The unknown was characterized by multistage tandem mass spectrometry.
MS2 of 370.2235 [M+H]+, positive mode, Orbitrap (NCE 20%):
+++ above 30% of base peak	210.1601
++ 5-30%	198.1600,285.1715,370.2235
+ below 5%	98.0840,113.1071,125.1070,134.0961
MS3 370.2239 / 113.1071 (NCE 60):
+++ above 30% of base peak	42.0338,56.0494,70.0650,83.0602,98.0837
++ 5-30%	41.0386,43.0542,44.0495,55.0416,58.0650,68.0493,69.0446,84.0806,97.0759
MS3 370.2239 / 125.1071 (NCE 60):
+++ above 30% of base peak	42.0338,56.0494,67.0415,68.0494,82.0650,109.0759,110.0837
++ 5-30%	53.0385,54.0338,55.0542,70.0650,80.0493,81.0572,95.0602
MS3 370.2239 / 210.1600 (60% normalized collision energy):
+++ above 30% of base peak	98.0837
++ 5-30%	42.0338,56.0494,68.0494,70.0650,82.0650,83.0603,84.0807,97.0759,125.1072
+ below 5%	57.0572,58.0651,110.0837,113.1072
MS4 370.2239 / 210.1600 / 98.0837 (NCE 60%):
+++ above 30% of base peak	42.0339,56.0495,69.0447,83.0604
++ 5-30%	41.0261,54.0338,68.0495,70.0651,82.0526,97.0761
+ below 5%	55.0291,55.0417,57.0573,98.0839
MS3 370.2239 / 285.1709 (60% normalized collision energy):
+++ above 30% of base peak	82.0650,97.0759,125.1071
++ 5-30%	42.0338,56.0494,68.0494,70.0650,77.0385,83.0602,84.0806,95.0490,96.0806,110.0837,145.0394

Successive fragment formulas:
C20H28N5O2+, minus C14H15N3O2 gives C6H13N2+
C20H28N5O2+, minus C13H15N3O2 gives C7H13N2+
C20H28N5O2+, minus C9H8N2O gives C11H20N3O+, minus C6H10NO gives C5H10N2+
C20H28N5O2+, minus C4H7NO gives C16H21N4O+
What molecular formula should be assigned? C20H27N5O2. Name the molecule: N-cyclopropyl-2-{4-[2-(3-phenyl-1,2,4-oxadiazol-5-yl)ethyl]piperazin-1-yl}propanamide. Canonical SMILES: CC(C(=O)NC1CC1)N1CCN(CCc2nc(-c3ccccc3)no2)CC1.
